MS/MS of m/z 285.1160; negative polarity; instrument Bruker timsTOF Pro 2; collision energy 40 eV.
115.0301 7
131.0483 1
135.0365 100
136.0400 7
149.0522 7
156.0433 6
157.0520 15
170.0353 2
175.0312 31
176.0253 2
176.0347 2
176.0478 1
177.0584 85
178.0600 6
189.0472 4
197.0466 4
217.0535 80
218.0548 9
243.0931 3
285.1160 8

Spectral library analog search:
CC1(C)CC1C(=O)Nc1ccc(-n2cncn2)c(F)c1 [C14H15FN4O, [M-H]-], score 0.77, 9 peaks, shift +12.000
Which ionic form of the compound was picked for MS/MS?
[M-H]-
Candidate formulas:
C15H15FN4O (+1.0 ppm), C8H12F2N10 (+6.4 ppm), C16H24Cl2 (-7.8 ppm); 31 CHNOPSFCl formulas within 10 ppm
Which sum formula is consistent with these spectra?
C15H15FN4O
What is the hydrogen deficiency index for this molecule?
10
Notes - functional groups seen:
amide, benzene ring, aryl fluoride
Proposed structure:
O=C(CC1C=CCC1)Nc1ccc(-n2cncn2)c(F)c1
Any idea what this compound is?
2-(cyclopent-2-en-1-yl)-N-[3-fluoro-4-(1H-1,2,4-triazol-1-yl)phenyl]acetamide
